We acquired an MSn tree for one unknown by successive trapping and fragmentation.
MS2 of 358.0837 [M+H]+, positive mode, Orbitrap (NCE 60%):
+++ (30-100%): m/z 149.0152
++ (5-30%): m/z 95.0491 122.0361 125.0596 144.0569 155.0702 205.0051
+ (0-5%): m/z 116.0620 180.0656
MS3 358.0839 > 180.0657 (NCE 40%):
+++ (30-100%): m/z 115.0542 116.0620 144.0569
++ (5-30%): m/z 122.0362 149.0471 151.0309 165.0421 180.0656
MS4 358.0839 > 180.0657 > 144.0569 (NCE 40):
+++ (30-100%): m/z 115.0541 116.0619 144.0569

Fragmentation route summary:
C19H17ClNO4+ -(C10H7ClO)-> C9H10NO3+
Question: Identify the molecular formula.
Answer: C19H16ClNO4
Question: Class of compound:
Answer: Benzenoids > Benzene and substituted derivatives > Anilides
Question: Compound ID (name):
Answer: 2-Furancarboxamide, 5-(4-chlorophenyl)-N-(3,5-dimethoxyphenyl)-
Question: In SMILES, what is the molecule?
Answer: COc1cc(NC(=O)c2ccc(-c3ccc(Cl)cc3)o2)cc(OC)c1
